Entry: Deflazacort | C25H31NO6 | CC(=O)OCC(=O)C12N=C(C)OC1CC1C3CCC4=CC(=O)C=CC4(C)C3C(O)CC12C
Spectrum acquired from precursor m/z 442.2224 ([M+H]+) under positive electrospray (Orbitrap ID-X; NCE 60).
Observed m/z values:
> 30 %: m/z 124.0388 [C6H6NO2+] / 142.0494 [C6H8NO3+] / 121.0643 [C8H9O+] / 147.0800 [C10H11O+] / 96.0439 [C5H6NO+]
5–30 %: m/z 43.0176 [C2H3O+] / 68.0491 [C4H6N+] / 171.0800 [C12H11O+]
